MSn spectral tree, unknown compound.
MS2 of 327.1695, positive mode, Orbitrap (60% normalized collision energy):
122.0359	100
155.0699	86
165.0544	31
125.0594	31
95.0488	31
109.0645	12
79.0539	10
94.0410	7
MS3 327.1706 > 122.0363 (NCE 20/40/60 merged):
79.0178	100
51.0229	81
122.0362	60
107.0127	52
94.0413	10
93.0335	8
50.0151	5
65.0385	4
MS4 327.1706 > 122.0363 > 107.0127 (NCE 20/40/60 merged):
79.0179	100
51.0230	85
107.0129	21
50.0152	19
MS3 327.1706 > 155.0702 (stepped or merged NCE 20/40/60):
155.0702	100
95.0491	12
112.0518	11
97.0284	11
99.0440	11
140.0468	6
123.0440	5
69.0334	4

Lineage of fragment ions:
C19H23N2O3+ -(C12H17N2O)-> C7H6O2+ -(CH3)-> C6H3O2+
Which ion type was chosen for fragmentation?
[M+H]+
Top-ranked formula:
C19H22N2O3
SMILES:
COc1cc(OC)cc(C(=O)N2CCC(Nc3ccccc3)C2)c1
